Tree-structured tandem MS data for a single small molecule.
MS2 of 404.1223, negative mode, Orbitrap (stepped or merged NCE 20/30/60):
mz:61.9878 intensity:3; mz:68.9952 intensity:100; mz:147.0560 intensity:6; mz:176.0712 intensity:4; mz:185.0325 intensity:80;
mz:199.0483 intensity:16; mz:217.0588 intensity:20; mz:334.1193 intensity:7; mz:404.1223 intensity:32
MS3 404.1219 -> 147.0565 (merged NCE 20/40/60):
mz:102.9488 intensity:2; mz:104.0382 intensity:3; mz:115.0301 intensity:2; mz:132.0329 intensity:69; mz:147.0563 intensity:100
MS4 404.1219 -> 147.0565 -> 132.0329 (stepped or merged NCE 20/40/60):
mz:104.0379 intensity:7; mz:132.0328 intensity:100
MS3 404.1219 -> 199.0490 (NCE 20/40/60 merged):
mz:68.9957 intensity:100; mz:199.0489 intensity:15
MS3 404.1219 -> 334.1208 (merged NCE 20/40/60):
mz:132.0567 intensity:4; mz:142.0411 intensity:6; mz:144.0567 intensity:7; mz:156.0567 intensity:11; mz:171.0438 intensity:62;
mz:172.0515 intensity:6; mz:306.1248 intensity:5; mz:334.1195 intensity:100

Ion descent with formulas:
C20H17F3N3O3- -(C11H11NO3)-> C9H6F3N2-
C20H17F3N3O3- -(CHF3)-> C19H16N3O3-
Adduct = [M-H]-
Formula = C20H18F3N3O3
Smiles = O=C(Cn1c(C(F)(F)F)nc2ccccc21)NCc1ccc2c(c1)OCCCO2
Name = N-[(3,4-DIHYDRO-2H-1,5-BENZODIOXEPIN-7-YL)METHYL]-2-[2-(TRIFLUOROMETHYL)-1H-1,3-BENZODIAZOL-1-YL]ACETAMIDE
